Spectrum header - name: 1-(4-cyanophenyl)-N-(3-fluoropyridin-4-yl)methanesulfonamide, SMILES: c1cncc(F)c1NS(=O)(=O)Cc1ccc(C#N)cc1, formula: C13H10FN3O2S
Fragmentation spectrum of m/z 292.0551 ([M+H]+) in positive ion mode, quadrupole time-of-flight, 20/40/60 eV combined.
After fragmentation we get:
+++ [over 30%]	116.0499 [C8H6N+], 228.0940, 89.0388 [C7H5+]
++ [5 to 30%]	292.0555 [C13H11FN3O2S+], 112.0434, 85.0322
